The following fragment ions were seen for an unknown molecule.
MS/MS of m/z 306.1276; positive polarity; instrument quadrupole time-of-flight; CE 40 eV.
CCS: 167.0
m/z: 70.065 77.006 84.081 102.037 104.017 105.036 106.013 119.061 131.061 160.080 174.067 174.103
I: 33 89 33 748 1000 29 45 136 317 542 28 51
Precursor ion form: [M+H]+
Candidate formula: C15H19N3O2S
Any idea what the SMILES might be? CC1(C)CS(=O)CCN1Cc1nc(-c2ccccc2)no1
